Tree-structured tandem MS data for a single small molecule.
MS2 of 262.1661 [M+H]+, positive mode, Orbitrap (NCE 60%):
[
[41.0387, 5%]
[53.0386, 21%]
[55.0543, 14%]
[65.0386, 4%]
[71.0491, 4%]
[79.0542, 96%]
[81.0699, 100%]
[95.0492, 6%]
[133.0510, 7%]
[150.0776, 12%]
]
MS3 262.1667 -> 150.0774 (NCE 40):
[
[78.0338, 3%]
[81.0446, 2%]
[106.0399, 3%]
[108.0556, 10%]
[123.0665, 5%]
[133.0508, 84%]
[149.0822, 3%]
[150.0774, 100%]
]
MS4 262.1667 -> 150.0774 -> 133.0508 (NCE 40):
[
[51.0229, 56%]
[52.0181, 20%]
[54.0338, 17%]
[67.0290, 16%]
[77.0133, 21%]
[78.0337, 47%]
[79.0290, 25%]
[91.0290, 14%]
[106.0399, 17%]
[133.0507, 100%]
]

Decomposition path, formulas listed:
C13H20N5O+ -(C7H12O)-> C6H8N5+ -(H3N)-> C6H5N4+
{"formula": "C13H19N5O", "smiles": "COC1CC(Nc2ncnc3c2cnn3C)C1(C)C"}
